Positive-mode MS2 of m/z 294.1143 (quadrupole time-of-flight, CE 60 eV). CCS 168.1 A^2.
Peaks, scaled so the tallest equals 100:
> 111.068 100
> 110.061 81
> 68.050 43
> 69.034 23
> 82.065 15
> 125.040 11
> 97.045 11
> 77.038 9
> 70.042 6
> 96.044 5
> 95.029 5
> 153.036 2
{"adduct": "[M+H]+", "formula": "C15H16FNO4", "smiles": "COC(=O)c1cc(F)c(C)c(OCc2nc(C)c(C)o2)c1"}
